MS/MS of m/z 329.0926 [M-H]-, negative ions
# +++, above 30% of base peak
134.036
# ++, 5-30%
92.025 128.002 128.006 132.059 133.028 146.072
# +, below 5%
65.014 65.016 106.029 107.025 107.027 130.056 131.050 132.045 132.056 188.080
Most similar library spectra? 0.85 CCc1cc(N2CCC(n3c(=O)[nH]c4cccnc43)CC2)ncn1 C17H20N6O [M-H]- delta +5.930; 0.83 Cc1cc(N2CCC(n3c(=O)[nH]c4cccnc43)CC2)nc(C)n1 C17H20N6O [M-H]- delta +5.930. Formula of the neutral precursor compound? C15H15ClN6O. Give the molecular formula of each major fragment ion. 146.072 C8H8N3-; 134.036 C6H4N3O-; 132.056 C7H6N3-; 128.002 C4H3ClN3-; 92.025 C4H2N3-. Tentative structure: O=c1[nH]c2cccnc2n1C1CCN(c2ncncc2Cl)CC1. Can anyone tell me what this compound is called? 3-[1-(5-chloropyrimidin-4-yl)piperidin-4-yl]-1H,2H,3H-imidazo[4,5-b]pyridin-2-one. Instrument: Bruker timsTOF Pro 2. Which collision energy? 60 eV. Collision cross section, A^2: 179.5.
